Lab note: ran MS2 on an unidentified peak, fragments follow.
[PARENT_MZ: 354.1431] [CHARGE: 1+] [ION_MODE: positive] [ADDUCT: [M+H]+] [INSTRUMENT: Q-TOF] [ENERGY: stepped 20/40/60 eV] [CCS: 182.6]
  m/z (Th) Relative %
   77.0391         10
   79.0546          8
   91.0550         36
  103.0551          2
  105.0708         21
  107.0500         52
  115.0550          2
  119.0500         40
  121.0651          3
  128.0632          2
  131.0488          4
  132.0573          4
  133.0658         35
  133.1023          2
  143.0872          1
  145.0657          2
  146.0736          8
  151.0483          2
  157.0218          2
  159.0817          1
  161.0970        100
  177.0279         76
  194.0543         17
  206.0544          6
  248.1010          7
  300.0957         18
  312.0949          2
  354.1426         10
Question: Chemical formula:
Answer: C17H18F3N3O2
Question: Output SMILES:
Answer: O=C(NCc1ccccc1OC1CCC1)c1cnn(CC(F)(F)F)c1
